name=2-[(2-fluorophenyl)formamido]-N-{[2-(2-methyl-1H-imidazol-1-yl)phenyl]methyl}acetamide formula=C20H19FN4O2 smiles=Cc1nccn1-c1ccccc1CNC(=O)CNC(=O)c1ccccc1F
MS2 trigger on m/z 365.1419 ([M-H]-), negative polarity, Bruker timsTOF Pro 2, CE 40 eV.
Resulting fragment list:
30-100%: 81.046 [C4H5N2-]	95.031 [C6H4F-]	132.045 [C8H6NO-]	157.077 [C10H9N2-]	269.105 [C14H13N4O2-]
5-30%: 75.025	98.012 [C3H2N2O2-]	102.036	160.041 [C9H6NO2-]	171.092 [C11H11N2-]	212.082 [C12H10N3O-]	241.110 [C13H13N4O-]
